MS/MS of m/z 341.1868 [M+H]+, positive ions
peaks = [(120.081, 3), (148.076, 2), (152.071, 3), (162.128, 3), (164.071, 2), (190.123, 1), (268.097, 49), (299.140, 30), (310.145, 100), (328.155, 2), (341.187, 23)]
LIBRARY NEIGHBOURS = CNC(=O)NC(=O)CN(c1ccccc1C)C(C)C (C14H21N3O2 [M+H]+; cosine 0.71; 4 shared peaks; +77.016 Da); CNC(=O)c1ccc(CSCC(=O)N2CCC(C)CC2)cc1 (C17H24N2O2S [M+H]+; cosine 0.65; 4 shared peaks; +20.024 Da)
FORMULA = C20H24N2O3
NEUTRAL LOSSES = CH5N (methylamine) to 310.145; C3H6 (propene) to 299.140
GROUPS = amide; benzene ring
SMILES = CNC(=O)c1cccc(OCC(=O)N(c2ccccc2C)C(C)C)c1
INSTRUMENT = Bruker timsTOF Pro 2
COLLISION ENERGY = 20 eV
CCS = 181.0
